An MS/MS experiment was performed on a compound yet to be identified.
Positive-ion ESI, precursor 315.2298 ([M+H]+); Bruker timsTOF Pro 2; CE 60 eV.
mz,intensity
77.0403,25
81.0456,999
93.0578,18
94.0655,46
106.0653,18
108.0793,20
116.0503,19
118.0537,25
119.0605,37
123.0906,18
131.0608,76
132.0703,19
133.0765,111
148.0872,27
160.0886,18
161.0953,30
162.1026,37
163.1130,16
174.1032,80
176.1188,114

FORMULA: C17H26N6
SMILES: c1ncn(C(C)C)c1CN1CCCC1c1ccc(N(C)C)nn1
